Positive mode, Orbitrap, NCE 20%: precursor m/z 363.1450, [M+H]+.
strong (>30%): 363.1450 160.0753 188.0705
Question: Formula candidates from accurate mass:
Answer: C12H28ClFN4OS2 (0.0 ppm), C20H18N4O3 (-0.5 ppm), C11H20FN8O3P (-0.8 ppm), C13H18N10OS (-2.4 ppm), C15H27ClN4S2 (+3.2 ppm); 47 CHNOPSFCl formulas within 5 ppm
Question: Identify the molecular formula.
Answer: C20H18N4O3
Question: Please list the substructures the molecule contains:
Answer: amide, benzene ring, pyridine, pyrrolidine
Question: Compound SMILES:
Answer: Cc1cc2ccccc2nc1C(=O)N1CC2CC1C2c1ocnc1C(N)=O
